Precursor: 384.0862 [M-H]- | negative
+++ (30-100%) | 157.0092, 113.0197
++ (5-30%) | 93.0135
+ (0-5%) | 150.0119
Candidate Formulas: C18H15F4NO4 (-0.6 ppm), C13H16ClF4N5O2 (+1.6 ppm), C11H12F5N7O3 (+3.4 ppm); 76 CHNOPSFCl formulas within 5 ppm
Formula: C18H15F4NO4
Precursor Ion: C18H14F4NO4-
Fragments: 150.0119 C8H3FO2-
Smiles: O=C(NCCOCCOC(=O)c1ccc(F)c(F)c1)c1ccc(F)c(F)c1
Instrument: Orbitrap ID-X
Collision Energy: stepped or merged NCE 15/20/60
